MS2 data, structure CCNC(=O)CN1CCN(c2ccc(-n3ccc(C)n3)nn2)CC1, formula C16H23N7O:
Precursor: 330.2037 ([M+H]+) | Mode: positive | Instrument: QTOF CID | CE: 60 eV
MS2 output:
1) 79.030|14 "C4H3N2+"
2) 80.050|19 "C5H6N+"
3) 92.037|28 "C5H4N2+"
4) 93.045|17 "C5H5N2+"
5) 107.061|55 "C6H7N2+"
6) 119.060|20 "C7H7N2+"
7) 120.057|59 "C6H6N3+"
8) 131.061|15 "C8H7N2+"
9) 132.056|14 "C7H6N3+"
10) 133.072|24
11) 134.074|23 "C7H8N3+"
12) 146.073|36 "C8H8N3+"
13) 158.072|13 "C9H8N3+"
14) 161.083|28 "C8H9N4+"
15) 176.095|13 "C8H10N5+"
16) 187.094|15
17) 200.094|19 "C10H10N5+"
18) 202.110|100 "C10H12N5+"
19) 228.125|51 "C12H14N5+"
